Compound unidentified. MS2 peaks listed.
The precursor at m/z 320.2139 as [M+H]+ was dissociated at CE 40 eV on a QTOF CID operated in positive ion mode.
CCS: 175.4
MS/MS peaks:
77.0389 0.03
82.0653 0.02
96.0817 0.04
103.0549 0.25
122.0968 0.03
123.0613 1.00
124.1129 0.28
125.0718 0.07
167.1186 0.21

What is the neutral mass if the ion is [M+H]+? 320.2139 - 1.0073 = 319.2066 Da.
Candidate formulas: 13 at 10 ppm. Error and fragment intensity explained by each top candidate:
C20H30ClN -0.2 ppm, 32%
C18H26FN3O +2.0 ppm, 99%
C21H25N3 +5.6 ppm, 32%
C11H23F2N9 +6.8 ppm, 72%
Assigning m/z 167.1186 as C9H15N2O+ works for C18H26FN3O; the same peak has no subformula in C11H23F2N9.
Formula C18H26FN3O matches the most product ion signal (+2.0 ppm, 7 rings plus double bonds).
Diagnostic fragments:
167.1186 C9H15N2O+, loss of C9H12FN
125.0718 C6H9N2O+, loss of C12H18FN
124.1129 C8H14N+, loss of C10H13FN2O
123.0613 C8H8F+, loss of C10H19N3O
96.0817 C6H10N+, loss of C12H17FN2O
77.0389 C6H5+, loss of C12H22FN3O; phenyl
Each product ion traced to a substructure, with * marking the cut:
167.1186 *C(=O)NC1CCN(CC=C)CC1
125.0718 *C(=O)NC1CCN(*)CC1
124.1129 *C1CCN(CC=C)CC1
123.0613 *C(C)c1ccccc1F
Result: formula C18H26FN3O, SMILES C=CCN1CCC(NC(=O)N(C)C(C)c2ccccc2F)CC1
